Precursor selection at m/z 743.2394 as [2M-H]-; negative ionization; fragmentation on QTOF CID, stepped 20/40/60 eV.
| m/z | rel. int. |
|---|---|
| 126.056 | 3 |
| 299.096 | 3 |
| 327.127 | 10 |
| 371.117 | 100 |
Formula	C20H21ClN2O3
Rdbe	11
Smiles	O=C(CN1CCCC1C(=O)O)NC(c1ccccc1)c1cccc(Cl)c1
